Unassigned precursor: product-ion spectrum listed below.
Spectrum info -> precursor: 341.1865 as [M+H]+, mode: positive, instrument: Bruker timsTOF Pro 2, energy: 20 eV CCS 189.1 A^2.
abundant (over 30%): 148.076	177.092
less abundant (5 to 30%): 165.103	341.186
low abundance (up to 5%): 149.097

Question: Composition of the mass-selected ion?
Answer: C20H25N2O3+
Question: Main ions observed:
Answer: 177.092 C11H13O2+, 165.103 C9H13N2O+, 148.076 C9H10NO+
Question: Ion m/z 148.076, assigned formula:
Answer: C9H10NO+
Question: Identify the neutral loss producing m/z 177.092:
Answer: C9H12N2O
Question: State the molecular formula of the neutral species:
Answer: C20H24N2O3
Question: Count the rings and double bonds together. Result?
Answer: 10
Question: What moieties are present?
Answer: amide; methoxy; benzene ring; pyridine
Question: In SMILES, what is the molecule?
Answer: COc1cc(C)cc2c1OCCC2NC(=O)CCCc1ccccn1
